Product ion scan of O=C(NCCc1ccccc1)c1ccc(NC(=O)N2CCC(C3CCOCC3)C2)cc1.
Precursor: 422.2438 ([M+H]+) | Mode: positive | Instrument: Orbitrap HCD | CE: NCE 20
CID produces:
        mass       Height          Ion
======================================
    105.0699            3        C8H9+
    146.0238           13     C8H4NO2+
    156.1383           34     C9H18NO+
    182.1178            6   C10H16NO2+
    223.1230            5    C15H15N2+
    267.1129           52  C16H15N2O2+
    301.1548          100  C17H21N2O3+
    422.2437           85  C25H32N3O3+
